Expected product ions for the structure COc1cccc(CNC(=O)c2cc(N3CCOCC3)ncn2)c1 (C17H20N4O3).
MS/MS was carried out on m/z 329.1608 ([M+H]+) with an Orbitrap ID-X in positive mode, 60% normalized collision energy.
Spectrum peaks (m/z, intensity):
121.0645   1000 C8H9O+, 91.0539   313 C7H7+, 95.0488   52 C6H7O+, 106.0410   24, 105.0444   23 C6H5N2+,
65.0383   21 C5H5+
